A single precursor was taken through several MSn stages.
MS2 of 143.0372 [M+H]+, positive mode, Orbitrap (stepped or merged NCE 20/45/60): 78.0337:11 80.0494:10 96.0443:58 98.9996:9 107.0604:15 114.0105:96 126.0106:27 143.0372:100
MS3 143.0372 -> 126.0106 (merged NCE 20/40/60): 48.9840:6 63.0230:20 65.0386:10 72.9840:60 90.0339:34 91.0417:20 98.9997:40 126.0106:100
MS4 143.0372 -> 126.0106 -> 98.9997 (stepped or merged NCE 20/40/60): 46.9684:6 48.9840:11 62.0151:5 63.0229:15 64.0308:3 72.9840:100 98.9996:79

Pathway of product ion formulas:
C6H8ClN2+ -(H3N)-> C6H5ClN+ -(CHN)-> C5H4Cl+
1. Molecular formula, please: C6H7ClN2
2. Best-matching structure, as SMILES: NCc1ccnc(Cl)c1
